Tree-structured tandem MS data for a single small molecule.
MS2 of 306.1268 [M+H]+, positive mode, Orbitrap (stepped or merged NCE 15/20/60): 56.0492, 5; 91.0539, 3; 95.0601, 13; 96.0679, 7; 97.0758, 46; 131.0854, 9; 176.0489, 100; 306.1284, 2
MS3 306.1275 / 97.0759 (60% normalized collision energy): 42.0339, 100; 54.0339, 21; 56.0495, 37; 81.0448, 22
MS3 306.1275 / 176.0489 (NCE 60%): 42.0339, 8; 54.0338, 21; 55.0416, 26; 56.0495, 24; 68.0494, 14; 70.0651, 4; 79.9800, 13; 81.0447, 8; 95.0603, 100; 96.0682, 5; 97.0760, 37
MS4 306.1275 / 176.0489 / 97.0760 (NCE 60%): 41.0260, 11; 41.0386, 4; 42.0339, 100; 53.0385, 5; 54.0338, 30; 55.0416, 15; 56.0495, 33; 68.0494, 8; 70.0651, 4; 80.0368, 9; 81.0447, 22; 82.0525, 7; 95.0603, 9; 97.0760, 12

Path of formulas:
C15H20N3O2S+, minus C10H11NO2S gives C5H9N2+
C15H20N3O2S+, minus C10H10 gives C5H10N3O2S+, minus HNO2S gives C5H9N2+
Formula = C15H19N3O2S
Smiles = N(C1CCc2cc(C)ccc21)S(=O)(=O)c1c(C)cnn1C
